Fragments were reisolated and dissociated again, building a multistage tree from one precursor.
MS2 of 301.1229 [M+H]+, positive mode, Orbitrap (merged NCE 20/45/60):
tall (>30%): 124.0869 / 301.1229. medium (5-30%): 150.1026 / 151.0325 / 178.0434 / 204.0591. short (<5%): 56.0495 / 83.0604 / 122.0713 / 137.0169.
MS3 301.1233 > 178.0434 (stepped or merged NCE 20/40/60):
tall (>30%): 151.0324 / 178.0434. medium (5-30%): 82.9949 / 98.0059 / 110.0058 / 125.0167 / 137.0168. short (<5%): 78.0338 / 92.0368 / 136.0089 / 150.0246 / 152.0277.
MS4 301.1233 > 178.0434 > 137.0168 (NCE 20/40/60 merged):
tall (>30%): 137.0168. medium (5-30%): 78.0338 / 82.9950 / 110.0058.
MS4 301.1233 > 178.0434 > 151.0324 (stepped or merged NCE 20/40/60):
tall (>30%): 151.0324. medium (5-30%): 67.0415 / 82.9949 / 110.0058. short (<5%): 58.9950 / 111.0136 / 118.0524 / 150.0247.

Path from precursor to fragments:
C14H17N6S+ -(C6H9N3)-> C8H8N3S+ -(C2H3N)-> C6H5N2S+
C14H17N6S+ -(C6H9N3)-> C8H8N3S+ -(CHN)-> C7H7N2S+
- Candidate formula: C14H16N6S
- SMILES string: Cn1ccnc1N1CCN(c2nc3cnccc3s2)CC1
